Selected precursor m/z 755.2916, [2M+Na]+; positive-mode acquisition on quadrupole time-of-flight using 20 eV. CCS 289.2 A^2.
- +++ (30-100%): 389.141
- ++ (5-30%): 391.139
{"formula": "C20H22N4OS", "fragments": "389.141 C20H22N4NaOS+", "rdbe": "12"}
